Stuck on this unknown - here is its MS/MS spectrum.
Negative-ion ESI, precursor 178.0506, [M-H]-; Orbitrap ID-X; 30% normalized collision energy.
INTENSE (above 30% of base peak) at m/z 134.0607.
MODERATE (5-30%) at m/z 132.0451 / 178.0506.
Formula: C9H9NO3
Name: 2-hydroxy-6,7-dihydro-5H-cyclopenta[b]pyridine-3-carboxylic acid
Smiles: O=C(O)c1cc2c([nH]c1=O)CCC2
